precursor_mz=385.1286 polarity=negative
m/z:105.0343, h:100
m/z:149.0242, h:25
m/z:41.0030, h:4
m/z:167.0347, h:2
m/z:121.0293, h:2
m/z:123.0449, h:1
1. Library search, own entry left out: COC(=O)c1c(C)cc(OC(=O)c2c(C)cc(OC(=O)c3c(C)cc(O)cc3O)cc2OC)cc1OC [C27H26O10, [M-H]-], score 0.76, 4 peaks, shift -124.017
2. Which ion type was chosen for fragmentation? [M-H]-
3. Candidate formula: C21H22O7
4. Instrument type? Orbitrap ID-X
5. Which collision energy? NCE 60
